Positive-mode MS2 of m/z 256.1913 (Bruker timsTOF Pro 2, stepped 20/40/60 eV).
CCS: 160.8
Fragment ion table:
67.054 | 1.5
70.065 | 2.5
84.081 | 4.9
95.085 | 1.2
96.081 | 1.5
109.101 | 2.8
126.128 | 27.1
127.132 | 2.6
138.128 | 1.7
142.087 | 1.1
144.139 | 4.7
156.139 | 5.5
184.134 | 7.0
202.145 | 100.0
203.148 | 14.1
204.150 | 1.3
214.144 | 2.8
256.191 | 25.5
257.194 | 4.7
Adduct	[M+H]+
Formula	C14H25NO3
Smiles	CC(C)C1(CO)CCN(C(=O)COCC2CC2)C1
